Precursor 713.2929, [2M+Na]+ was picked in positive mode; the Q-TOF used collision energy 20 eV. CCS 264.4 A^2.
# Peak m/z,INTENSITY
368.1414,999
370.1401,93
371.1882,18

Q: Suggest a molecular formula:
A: C18H23N3O2S
